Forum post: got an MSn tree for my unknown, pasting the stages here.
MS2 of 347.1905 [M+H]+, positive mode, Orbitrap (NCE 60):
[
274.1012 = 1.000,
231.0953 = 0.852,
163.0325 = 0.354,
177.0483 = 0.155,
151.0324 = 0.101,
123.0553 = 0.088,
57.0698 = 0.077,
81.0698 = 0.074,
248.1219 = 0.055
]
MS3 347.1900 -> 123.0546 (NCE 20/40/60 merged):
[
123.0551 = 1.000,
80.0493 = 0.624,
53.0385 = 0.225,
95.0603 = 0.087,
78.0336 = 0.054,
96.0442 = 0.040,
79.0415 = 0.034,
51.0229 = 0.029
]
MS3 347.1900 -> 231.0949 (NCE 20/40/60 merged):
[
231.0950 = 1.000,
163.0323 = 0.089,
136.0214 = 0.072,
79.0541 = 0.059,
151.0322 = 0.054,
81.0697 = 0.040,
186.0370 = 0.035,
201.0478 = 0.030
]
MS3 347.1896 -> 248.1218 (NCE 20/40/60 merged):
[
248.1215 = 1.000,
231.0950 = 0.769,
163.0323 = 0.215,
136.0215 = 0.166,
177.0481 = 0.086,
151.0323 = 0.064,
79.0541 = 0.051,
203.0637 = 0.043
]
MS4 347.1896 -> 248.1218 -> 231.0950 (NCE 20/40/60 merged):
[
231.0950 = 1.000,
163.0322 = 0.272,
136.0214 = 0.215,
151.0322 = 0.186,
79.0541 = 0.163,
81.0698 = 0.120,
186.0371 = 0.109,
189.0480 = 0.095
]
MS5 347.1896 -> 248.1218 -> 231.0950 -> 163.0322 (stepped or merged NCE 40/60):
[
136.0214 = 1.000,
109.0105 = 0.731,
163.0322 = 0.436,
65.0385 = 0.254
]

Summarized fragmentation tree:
C18H27N4OS+ -(C5H12N2O)-> C13H15N2S+
C18H27N4OS+ -(C5H9NO)-> C13H18N3S+ -(H3N)-> C13H15N2S+ -(C5H8)-> C8H7N2S+
Give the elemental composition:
C18H26N4OS
Proposed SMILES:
CC(C)(C)NC(=O)NCC1CCN(c2nc3ccccc3s2)CC1
